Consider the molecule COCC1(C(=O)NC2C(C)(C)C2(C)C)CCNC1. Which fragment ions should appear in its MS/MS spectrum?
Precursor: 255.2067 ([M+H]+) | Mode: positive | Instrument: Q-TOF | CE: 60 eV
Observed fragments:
80.051/1.00(C5H6N+) 82.066/0.91(C5H8N+) 110.061/0.87(C6H8NO+) 83.050/0.83(C5H7O+) 67.042/0.43(C4H5N+) 92.050/0.28(C6H6N+) 98.061/0.16(C5H8NO+) 93.058/0.15(C6H7N+) 109.052/0.10(C6H7NO+) 112.076/0.07(C6H10NO+) 81.034/0.05(C5H5O+) 65.040/0.04(C5H5+) 70.064/0.03(C4H8N+) 113.060/0.03(C6H9O2+) 69.070/0.02(C5H9+)
